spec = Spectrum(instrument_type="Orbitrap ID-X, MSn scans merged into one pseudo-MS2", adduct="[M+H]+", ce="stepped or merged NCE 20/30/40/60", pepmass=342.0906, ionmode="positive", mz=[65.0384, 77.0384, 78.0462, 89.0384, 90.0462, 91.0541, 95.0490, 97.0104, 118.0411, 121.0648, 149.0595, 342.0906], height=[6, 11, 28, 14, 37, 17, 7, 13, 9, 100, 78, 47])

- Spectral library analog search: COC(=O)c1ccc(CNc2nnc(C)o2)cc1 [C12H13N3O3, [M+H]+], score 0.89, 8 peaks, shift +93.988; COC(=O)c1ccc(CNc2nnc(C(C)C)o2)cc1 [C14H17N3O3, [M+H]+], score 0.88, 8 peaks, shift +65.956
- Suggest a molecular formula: C17H15N3O3S
- Which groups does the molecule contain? ester, methoxy, thioether, benzene ring, pyridine
- Identify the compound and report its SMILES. COC(=O)c1ccc(CSc2nc(=O)n3cccc(C)c3n2)cc1
